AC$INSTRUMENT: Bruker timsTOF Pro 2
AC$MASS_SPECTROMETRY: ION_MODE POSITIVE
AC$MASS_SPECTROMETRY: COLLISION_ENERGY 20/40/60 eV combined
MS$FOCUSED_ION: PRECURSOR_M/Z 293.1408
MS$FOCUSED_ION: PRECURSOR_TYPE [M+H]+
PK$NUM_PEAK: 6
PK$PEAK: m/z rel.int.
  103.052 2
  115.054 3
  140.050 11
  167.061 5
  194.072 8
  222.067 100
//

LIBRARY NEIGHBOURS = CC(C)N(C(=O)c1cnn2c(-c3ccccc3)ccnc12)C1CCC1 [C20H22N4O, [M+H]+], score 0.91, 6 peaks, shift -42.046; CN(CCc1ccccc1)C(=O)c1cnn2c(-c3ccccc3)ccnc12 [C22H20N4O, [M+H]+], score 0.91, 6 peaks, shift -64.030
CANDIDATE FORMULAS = C17H16N4O (+3.8 ppm), C9H17F5N4O (+4.4 ppm), C13H21FO6 (+4.5 ppm), C12H16F4N4 (+8.3 ppm), C15H26Cl2O (-8.7 ppm); 25 CHNOPSFCl formulas within 10 ppm
FORMULA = C17H16N4O
FRAGMENTS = 222.067 C13H8N3O+, 194.072 C12H8N3+
GROUPS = amide; benzene ring; pyrazole; pyrimidine
SMILES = CN(C(=O)c1cnn2c(-c3ccccc3)ccnc12)C1CC1
